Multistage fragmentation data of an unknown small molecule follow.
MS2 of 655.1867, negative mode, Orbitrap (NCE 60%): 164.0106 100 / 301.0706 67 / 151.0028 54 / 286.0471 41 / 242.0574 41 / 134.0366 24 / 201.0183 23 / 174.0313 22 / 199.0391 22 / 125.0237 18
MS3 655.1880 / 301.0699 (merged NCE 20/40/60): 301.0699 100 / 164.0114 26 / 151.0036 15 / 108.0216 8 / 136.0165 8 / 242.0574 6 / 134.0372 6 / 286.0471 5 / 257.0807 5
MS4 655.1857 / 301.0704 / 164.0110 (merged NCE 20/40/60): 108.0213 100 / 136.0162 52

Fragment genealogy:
C29H35O17-, minus C13H22O11 gives C16H13O6-, minus C8H9O2 gives C8H4O4-
Question: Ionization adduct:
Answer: [M+HCOO]-
Question: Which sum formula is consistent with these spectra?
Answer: C28H34O15
Question: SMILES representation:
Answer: COc1ccc(C2CC(=O)c3c(O)cc(OC4OC(COC5OC(C)C(O)C(O)C5O)C(O)C(O)C4O)cc3O2)cc1O
Question: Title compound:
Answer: hesperidin
Question: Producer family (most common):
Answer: Rutaceae
